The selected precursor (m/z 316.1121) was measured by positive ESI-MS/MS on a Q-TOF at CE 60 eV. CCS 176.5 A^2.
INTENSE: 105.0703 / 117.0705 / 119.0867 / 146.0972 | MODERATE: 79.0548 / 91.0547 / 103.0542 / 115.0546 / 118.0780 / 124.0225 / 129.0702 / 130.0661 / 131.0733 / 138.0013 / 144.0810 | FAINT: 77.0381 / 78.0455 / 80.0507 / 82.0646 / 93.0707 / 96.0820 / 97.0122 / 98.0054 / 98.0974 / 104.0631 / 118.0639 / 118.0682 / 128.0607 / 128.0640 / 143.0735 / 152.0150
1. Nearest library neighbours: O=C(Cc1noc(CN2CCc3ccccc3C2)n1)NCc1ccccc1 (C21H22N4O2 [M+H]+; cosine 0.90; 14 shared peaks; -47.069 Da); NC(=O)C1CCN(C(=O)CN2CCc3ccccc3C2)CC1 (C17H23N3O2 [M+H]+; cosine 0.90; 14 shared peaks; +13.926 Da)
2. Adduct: [M+H]+
3. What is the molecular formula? C16H17N3O2S
4. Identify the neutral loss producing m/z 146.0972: C6H6N2O2S
5. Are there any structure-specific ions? 91.0547 = benzyl/tropylium
6. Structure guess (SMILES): c1cc(C(N)=O)c(NC(=O)CN2CCc3ccccc3C2)s1
